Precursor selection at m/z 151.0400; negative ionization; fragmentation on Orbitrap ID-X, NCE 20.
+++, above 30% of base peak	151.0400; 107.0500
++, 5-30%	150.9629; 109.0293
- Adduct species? [M-H]-
- Formulas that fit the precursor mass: C8H8O3 (-0.4 ppm), C6H10F2S (+1.0 ppm)
- Which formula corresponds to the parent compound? C8H8O3
- Formula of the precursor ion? C8H7O3-
- Rings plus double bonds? 5
- Ontology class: Benzene and substituted derivatives
- SMILES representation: O=C(O)C(O)c1ccccc1
- Which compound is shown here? mandelic acid
- It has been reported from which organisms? Pisolithus tinctorius, Pisolithus arhizus, Prunus zippeliana, Prunus persica, among others
